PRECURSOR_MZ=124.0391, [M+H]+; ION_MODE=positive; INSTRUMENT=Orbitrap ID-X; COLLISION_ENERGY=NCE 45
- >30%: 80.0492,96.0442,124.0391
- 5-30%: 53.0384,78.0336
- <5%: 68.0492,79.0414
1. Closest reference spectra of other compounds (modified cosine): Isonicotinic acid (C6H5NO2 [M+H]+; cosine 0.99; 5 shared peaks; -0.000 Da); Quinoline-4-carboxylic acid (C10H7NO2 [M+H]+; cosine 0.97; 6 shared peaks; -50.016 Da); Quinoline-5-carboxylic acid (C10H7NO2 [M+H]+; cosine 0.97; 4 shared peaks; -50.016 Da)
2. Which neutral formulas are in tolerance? C6H5NO2 (-1.7 ppm)
3. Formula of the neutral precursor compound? C6H5NO2
4. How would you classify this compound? Organoheterocyclic compounds > Pyridines and derivatives > Pyridinecarboxylic acids and derivatives
5. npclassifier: Alkaloids > Nicotinic acid alkaloids > Pyridine alkaloids
6. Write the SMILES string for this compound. O=C(O)c1cccnc1
7. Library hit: nicotinic acid
